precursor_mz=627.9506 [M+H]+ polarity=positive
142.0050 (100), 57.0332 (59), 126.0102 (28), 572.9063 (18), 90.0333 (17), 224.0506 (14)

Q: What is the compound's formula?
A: C24H17BrCl2FN3O5S
Q: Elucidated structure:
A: CCC(=O)NS(=O)(=O)c1ccc(NC(=O)Cc2ccc(Br)c(Oc3cc(Cl)cc(C#N)c3)c2F)c(Cl)c1
Q: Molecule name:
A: Elsulfavirine
Q: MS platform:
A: Orbitrap ID-X
Q: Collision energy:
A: merged NCE 15/20/60
